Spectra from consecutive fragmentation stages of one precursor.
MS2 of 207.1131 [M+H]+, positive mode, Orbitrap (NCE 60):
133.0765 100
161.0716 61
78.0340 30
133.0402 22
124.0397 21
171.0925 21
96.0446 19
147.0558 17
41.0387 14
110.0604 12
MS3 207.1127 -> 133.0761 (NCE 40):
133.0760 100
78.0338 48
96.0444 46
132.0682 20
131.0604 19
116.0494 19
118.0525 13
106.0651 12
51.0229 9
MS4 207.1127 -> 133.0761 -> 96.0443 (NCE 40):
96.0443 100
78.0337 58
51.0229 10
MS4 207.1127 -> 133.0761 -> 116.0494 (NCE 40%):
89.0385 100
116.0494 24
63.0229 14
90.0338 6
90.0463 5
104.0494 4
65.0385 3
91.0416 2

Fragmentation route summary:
C11H15N2O2+ -(C3H6O2)-> C8H9N2+ -(H3N)-> C8H6N+
formula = C11H14N2O2
smiles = O=C(O)c1cccnc1N1CCCCC1
name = 2-Piperidinonicotinic acid
